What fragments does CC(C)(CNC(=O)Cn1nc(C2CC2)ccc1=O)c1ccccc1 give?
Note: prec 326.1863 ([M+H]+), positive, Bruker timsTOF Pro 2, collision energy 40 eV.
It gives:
+++ (above 30% of base peak): 149.072
++ (5-30%): 121.053,177.067
+ (below 5%): 91.055,92.051,93.058,94.065,120.045
Ion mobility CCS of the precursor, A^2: 178.9
